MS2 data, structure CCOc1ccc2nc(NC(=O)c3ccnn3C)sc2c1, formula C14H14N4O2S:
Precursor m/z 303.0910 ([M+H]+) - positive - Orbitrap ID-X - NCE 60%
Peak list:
221.0381 : 0.02
193.0065 : 0.08
127.0500 : 0.02
109.0394 : 1.00
54.0337 : 0.06
